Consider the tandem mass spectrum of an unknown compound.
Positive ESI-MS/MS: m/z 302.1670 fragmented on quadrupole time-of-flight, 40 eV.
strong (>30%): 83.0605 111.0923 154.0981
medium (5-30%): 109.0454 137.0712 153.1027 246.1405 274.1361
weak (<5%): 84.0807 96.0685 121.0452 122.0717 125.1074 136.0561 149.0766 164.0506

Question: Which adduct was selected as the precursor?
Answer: [M+H]+
Question: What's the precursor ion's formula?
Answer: C17H21FN3O+
Question: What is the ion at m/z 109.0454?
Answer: C7H6F+
Question: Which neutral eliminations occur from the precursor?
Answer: C2H4 (ethylene) to 274.1361
Question: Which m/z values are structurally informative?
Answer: 109.0454 = fluorobenzyl
Question: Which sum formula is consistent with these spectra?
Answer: C17H20FN3O
Question: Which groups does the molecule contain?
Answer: amide, benzene ring, pyrazole, aryl fluoride
Question: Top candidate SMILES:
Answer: CCc1cc(C(=O)NC2(c3cccc(F)c3)CCC2)n(C)n1
